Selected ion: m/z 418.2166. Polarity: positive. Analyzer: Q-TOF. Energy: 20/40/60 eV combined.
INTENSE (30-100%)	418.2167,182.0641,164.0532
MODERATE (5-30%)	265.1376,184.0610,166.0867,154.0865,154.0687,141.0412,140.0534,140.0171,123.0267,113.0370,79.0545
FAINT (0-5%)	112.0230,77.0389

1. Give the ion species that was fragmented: [M+H]+
2. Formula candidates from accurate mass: C22H31N3O3S (+1.7 ppm), C14H30ClF2N7O3 (+6.4 ppm), C16H36FN3O4S2 (-9.1 ppm); 94 CHNOPSFCl formulas within 10 ppm
3. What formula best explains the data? C22H31N3O3S
4. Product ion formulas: 182.0641 C9H12NOS+; 164.0532 C9H10NS+; 140.0534 C7H10NS+
5. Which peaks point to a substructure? 77.0389 = phenyl
6. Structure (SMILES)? COc1cc(NC2CCN(C(=O)c3sc(C)nc3CC(C)C)CC2)cc(OC)c1
7. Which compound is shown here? N-(3,5-dimethoxyphenyl)-1-[2-methyl-4-(2-methylpropyl)-1,3-thiazole-5-carbonyl]piperidin-4-amine
